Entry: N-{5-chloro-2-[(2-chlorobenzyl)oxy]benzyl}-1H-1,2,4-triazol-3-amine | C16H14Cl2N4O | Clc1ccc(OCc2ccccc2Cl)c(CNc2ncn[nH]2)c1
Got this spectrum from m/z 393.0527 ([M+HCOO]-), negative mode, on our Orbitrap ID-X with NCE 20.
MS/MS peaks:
strong (>30%): 205.028 347.046 [C16H13Cl2N4O-] 207.043
medium (5-30%): 221.023 [C9H6ClN4O-] 44.998
